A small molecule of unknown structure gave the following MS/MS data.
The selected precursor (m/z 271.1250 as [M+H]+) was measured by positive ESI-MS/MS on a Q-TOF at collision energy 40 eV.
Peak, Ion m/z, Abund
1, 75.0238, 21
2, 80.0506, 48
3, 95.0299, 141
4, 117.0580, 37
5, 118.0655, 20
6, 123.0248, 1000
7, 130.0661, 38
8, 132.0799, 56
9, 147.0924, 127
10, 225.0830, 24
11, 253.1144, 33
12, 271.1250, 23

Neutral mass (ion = [M+H]+): 271.1250 - 1.0073 = 270.1177 Da.
Accurate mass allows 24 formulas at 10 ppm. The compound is C16H15FN2O (+3.3 ppm, 10 rings plus double bonds).
Breaking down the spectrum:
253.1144 C16H14FN2+, loss of water (H2O)
132.0799 C9H10N+, loss of C7H6FNO
123.0248 C7H4FO+, loss of C9H12N2
95.0299 C6H4F+, loss of C10H12N2O
Result: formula C16H15FN2O, SMILES O=C(c1ccccc1F)N1CCCC1c1cccnc1
Stereochemistry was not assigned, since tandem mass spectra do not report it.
